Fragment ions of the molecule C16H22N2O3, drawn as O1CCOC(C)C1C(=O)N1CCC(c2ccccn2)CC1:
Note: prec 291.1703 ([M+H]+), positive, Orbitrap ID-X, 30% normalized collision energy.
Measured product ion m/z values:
57.0334 137 C3H5O+
101.0595 999 C5H9O2+
146.0963 201 C10H12N+
163.1228 761 C10H15N2+
189.1021 246 C11H13N2O+
263.1752 319 C15H23N2O2+
273.1598 76 C16H21N2O2+
291.1703 484 C16H23N2O3+
